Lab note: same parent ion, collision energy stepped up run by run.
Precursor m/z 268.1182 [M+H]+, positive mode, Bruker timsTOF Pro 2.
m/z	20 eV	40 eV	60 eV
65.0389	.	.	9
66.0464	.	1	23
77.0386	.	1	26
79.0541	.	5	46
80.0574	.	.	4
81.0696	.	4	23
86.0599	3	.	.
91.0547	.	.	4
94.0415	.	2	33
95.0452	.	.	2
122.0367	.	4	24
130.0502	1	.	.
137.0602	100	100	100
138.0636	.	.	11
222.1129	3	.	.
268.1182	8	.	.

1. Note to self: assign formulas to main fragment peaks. 137.0602 C8H9O2+; 122.0367 C7H6O2+; 94.0415 C6H6O+; 81.0696 C6H9+; 79.0541 C6H7+; 77.0386 C6H5+; 66.0464 C5H6+
2. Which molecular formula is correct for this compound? C13H17NO5
3. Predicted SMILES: C1COC(C(=O)O)CN1C(=O)c1oc(CC)cc1C
